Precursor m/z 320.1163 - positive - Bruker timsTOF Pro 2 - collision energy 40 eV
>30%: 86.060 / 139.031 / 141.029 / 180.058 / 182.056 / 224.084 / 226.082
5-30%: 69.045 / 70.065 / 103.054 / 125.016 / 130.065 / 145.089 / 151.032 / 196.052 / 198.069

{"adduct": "[M+H]+", "neutral_mass": "319.1088", "precursor_ion": "C16H19ClN3O2+", "fragments": "224.084 C12H15ClNO+, 180.058 C10H11ClN+, 139.031 C8H8Cl+, 125.016 C7H6Cl+, 86.060 C4H8NO+", "diagnostic_ions": "125.016 = chlorobenzyl", "formula": "C16H18ClN3O2", "rdbe": "9", "groups": "amide; benzene ring; morpholine; imidazole; aryl chloride", "smiles": "CC(C(=O)N1CCOC(c2ccc(Cl)cc2)C1)n1ccnc1"}
